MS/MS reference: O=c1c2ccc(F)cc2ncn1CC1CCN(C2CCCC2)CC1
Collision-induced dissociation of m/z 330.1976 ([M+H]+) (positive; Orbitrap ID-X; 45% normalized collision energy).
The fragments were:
69.0696 8 C5H9+
98.0960 100 C6H12N+
166.1588 35 C11H20N+
262.1349 5 C14H17FN3O+
330.1978 15 C19H25FN3O+
